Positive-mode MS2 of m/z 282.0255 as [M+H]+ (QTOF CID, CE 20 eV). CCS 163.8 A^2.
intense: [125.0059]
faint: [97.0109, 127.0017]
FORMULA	C12H11NO3S2
SMILES	COC(=O)c1csc(NC(=O)c2cscc2C)c1
